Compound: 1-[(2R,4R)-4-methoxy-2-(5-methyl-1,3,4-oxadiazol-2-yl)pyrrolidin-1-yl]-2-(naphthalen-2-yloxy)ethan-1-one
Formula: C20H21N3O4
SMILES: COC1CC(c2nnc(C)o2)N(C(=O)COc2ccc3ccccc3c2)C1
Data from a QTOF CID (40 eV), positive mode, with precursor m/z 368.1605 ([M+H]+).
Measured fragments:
strong [>30%]: 129.0709; 157.0658
medium [5-30%]: 100.0762; 127.0554; 181.0659; 195.0812; 224.1067
weak [<5%]: 68.0505; 80.0498; 123.0561; 155.0830; 167.0867; 196.1091; 234.0926; 256.1336
CCS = 261.1
